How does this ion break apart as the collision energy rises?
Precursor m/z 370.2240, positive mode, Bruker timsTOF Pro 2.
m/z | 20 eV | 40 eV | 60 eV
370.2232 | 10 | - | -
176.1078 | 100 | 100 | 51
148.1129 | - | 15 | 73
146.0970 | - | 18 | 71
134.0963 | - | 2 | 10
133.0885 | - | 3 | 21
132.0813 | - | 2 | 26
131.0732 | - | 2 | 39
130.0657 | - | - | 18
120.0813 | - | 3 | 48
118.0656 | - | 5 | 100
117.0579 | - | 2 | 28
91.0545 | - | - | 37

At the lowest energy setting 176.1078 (C11H14NO+) is the base peak; at the highest, 118.0656 (C8H8N+) is.
{"adduct": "[M+H]+", "fragments": "176.1078 C11H14NO+, 148.1129 C10H14N+, 146.0970 C10H12N+, 134.0963 C9H12N+, 133.0885 C9H11N+, 132.0813 C9H10N+, 131.0732 C9H9N+, 130.0657 C9H8N+", "formula": "C20H27N5O2", "smiles": "NC(=O)c1cnn2c1CC(CNCc1ccccc1N1CCOCC1)CC2", "name": "5-[({[2-(morpholin-4-yl)phenyl]methyl}amino)methyl]-4H,5H,6H,7H-pyrazolo[1,5-a]pyridine-3-carboxamide"}
